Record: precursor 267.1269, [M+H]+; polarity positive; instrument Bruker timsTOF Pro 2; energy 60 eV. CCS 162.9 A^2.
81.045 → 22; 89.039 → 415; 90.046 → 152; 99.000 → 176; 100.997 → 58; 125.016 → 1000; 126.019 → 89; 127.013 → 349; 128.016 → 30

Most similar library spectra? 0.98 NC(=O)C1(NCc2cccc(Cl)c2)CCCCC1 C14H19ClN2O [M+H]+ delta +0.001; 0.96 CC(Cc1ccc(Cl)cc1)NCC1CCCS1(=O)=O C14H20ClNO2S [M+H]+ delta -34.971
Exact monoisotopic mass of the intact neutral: 266.1186
Formula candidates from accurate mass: C9H16F2N4O3 (+2.2 ppm), C12H24ClO2P (-2.3 ppm), C14H19ClN2O (+3.9 ppm), C13H19N2O2P (+4.5 ppm), C9H16F6N2 (-8.1 ppm); 18 CHNOPSFCl formulas within 10 ppm
Top-ranked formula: C14H19ClN2O
Label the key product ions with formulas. 125.016 C7H6Cl+, 89.039 C7H5+
Suggested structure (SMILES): NC(=O)C1(NCc2ccc(Cl)cc2)CCCCC1
Identify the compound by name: 1-{[(4-chlorophenyl)methyl]amino}cyclohexane-1-carboxamide
